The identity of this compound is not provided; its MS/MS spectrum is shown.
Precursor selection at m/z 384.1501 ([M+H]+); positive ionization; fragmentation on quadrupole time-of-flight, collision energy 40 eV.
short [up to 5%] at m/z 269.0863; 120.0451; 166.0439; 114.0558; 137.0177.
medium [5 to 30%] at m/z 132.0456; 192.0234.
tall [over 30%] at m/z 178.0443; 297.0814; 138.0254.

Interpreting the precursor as [M+H]+ gives M = 384.1501 - 1.0073, i.e. 383.1428 Da.
Of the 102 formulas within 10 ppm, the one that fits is C19H21N5O2S (+3.2 ppm, RDBE 12).
Going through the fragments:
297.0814 C15H13N4OS+, loss of morpholine (C4H9NO)
178.0443 C8H8N3S+, loss of C11H14N2O2
132.0456 C8H6NO+, loss of C11H16N4OS
Proposed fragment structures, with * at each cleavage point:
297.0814 *C(=O)c1ccc(NCc2nc(-c3cnn(C)c3)cs2)cc1
178.0443 *Cc1nc(-c2cnn(C)c2)cs1
132.0456 *CNc1ccc(C(*)=O)cc1
The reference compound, Cn1cc(-c2csc(CNc3ccc(C(=O)N4CCOCC4)cc3)n2)cn1, has the formula C19H21N5O2S.
